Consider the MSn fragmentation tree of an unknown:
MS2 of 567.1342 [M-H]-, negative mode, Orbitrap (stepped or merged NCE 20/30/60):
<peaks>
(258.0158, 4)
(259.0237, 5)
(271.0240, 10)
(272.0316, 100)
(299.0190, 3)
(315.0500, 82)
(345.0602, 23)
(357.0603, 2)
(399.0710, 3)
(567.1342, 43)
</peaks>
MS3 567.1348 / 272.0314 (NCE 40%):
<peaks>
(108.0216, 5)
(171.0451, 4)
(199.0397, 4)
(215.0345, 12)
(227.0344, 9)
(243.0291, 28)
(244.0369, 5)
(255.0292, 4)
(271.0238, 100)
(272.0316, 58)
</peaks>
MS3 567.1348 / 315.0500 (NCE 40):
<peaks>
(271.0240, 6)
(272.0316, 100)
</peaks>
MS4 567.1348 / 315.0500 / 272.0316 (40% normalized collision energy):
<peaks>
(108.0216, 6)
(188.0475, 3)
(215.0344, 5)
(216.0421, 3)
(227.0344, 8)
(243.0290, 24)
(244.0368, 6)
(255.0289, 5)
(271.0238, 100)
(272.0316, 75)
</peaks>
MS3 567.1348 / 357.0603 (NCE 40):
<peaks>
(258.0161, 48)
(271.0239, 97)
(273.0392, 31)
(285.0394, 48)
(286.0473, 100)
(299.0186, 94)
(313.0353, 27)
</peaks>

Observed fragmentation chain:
C25H27O15-, minus C11H19O9 gives C14H8O6-
C25H27O15-, minus C9H16O8 gives C16H11O7-, minus C2H3O gives C14H8O6-
C25H27O15-, minus C7H14O7 gives C18H13O8-
1. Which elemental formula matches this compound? C25H28O15
2. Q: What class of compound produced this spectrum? Benzopyrans / 1-benzopyrans
3. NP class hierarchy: Shikimates and Phenylpropanoids; Xanthones
4. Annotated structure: COc1cc2c(=O)c3c(O)c(C4OC(COC5OCC(O)(CO)C5O)C(O)C(O)C4O)c(O)cc3oc2cc1O
5. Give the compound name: Polygalaxanthone III
6. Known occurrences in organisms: Polygala tenuifolia, Polygala sibirica
